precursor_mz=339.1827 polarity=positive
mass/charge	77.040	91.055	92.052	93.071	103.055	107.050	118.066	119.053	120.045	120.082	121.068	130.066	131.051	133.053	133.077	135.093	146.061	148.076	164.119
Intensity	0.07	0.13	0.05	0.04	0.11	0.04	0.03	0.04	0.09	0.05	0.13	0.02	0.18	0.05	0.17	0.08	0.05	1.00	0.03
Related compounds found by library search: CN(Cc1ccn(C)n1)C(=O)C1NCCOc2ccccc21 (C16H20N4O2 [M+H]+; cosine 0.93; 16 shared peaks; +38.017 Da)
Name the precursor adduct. [M+H]+
Candidate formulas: C19H22N4O2 (+3.4 ppm), C15H27FO7 (+4.0 ppm), C9H20F2N10O2 (+4.6 ppm), C14H23ClN8 (+5.9 ppm); 37 CHNOPSFCl formulas within 10 ppm
What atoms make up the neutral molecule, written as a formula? C19H22N4O2
Assign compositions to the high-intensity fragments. 148.076 C9H10NO+; 133.077 C8H9N2+; 131.051 C9H7O+; 103.055 C8H7+; 91.055 C7H7+
Diagnostic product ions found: 91.055 = benzyl/tropylium, 77.040 = phenyl
Proposed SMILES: CN1CCN(C(=O)C2NCCOc3ccccc32)Cc2cccnc21
Which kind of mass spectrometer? Bruker timsTOF Pro 2
Collision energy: 60 eV
